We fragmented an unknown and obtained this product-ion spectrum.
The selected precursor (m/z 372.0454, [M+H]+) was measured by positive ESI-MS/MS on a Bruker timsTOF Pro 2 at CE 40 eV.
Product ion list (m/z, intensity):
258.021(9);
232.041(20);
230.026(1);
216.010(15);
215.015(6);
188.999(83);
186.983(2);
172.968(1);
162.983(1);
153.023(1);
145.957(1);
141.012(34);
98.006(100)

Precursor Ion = C14H16Cl2N5OS+
Fragments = 232.041 C9H12Cl2N3+; 141.012 C5H5N2OS+; 98.006 C4H4NS+
Formula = C14H15Cl2N5OS
Smiles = O=C(NCc1nccs1)N1CCN(c2ncc(Cl)cc2Cl)CC1
